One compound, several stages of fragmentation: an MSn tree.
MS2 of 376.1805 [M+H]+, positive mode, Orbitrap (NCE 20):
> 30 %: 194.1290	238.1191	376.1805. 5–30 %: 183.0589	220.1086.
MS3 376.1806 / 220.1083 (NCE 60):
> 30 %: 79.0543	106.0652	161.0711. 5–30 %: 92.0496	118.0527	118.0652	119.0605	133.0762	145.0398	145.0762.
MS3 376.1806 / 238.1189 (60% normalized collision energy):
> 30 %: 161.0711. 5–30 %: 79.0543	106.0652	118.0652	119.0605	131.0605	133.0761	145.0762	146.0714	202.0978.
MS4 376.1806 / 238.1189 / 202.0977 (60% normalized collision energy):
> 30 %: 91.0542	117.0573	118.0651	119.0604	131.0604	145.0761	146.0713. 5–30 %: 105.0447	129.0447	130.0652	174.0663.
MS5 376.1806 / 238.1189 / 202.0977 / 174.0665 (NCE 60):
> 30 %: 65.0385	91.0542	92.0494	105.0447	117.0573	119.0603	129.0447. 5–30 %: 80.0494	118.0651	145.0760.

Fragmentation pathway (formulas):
C18H26N5O2S+, minus C7H12N2S gives C11H14N3O2+
FORMULA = C18H25N5O2S
SMILES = CC(=O)NCC1CCn2ncc(C(=O)Nc3ncc(C(C)(C)C)s3)c2C1
